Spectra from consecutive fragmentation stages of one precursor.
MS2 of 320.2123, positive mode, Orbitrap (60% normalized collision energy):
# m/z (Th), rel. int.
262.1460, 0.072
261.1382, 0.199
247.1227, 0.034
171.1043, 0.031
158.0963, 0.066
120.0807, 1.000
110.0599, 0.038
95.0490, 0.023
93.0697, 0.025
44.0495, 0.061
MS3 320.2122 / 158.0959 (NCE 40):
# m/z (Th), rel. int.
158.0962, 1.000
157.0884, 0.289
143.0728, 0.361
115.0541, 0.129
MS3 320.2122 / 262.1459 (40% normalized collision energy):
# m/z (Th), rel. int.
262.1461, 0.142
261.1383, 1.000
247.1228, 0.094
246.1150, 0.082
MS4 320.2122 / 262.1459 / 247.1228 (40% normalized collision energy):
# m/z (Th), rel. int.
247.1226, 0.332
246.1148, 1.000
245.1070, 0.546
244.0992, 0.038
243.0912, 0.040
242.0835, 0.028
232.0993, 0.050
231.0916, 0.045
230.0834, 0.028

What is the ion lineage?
C21H26N3+, minus C10H14N2 gives C11H12N+
C21H26N3+, minus C3H8N gives C18H18N2+, minus CH3 gives C17H15N2+
ADDUCT	[M+H]+
FORMULA	C21H25N3
CLASS	N-alkylindoles
SMILES	Cc1ccc2c(c1)c1c(n2CCc2ccc(C)nc2)CCN(C)C1
NAME	Dimebolin
